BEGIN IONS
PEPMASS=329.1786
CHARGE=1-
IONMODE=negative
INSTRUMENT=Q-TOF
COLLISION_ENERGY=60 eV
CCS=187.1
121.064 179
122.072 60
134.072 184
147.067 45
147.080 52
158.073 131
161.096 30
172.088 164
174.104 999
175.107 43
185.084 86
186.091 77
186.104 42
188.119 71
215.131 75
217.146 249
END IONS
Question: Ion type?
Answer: [M-H]-
Question: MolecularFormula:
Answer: C18H23FN4O
Question: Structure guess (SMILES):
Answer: O=C(C(F)=C1CCC1)N1CC(c2nc(C3CC3)n[nH]2)C(C2CC2)C1
